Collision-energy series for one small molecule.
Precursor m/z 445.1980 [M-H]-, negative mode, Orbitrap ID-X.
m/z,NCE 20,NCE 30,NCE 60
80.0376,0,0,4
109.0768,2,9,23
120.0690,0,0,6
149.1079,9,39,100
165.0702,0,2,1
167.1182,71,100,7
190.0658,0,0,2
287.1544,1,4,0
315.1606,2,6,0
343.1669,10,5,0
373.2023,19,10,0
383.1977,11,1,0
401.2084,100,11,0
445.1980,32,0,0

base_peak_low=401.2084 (C23H25N6O-); base_peak_high=149.1079 (C9H13N2-)
fragments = 401.2084 C23H25N6O-, 383.1977 C23H23N6-, 343.1669 C20H19N6-, 167.1182 C9H15N2O-, 149.1079 C9H13N2-, 109.0768 C6H9N2-
formula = C24H26N6O3
class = Benzenoids > Benzene and substituted derivatives > Biphenyls and derivatives
smiles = n1[nH]nnc1-c1ccccc1-c1ccc(Cn2c(CCC)nc(C(C)(C)O)c2C(=O)O)cc1
name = Olmesartan
